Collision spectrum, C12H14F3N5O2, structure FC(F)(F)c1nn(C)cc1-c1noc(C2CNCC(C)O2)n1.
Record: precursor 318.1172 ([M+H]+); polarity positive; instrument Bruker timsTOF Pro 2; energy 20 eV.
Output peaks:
strong (>30%): 100.0763 [C5H10NO+] 318.1169 [C12H15F3N5O2+]
medium (5-30%): 72.0809 [C4H10N+]
weak (<5%): 249.0602 [C8H8F3N4O2+] 70.0654 [C4H8N+] 290.1223 [C11H15F3N5O+] 191.0545 [C6H6F3N4+] 128.0712
